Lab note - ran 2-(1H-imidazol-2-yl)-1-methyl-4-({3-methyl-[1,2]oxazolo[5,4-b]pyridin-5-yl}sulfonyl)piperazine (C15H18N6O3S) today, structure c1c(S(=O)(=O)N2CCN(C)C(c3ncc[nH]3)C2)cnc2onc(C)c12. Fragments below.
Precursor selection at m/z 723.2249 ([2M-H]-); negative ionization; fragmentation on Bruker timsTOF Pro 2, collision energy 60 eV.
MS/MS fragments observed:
122.029 <10>(C3H8NO2S-)  122.071 <29>(C6H8N3-)  122.076 <8>  133.041 <30>(C7H5N2O-)  135.057 <16>(C7H7N2O-)  186.064 <10>  197.002 <37>(C7H5N2O3S-)  197.007 <10>  212.013 <20>(C7H6N3O3S-)  270.136 <100>
CCS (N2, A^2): 236.8
